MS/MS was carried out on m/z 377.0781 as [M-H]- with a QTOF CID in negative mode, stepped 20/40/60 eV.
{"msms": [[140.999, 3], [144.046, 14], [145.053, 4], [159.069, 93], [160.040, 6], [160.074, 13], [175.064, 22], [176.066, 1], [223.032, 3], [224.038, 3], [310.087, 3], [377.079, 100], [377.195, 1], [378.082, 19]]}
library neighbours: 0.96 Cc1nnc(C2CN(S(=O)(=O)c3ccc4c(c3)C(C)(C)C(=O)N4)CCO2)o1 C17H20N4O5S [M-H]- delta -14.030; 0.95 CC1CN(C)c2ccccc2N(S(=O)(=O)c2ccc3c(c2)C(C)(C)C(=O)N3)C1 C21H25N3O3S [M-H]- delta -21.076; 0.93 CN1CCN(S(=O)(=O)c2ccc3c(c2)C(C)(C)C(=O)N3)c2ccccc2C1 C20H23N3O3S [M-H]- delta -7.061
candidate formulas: C18H16F2N2O3S (+1.1 ppm), C11H24FN2O5PS2 (+1.4 ppm), C13H11F5N6O2 (-2.6 ppm), C14H17F6O3P (+9.1 ppm), C13H15ClN10S (-9.7 ppm); 166 CHNOPSFCl formulas within 10 ppm
formula: C18H16F2N2O3S
fragments: 159.069 C10H9NO-; 144.046 C9H6NO-
groups: lactam, sulfonamide, benzene ring, aryl fluoride
smiles: CC1(C)C(=O)Nc2ccc(S(=O)(=O)N3Cc4cc(F)c(F)cc4C3)cc21
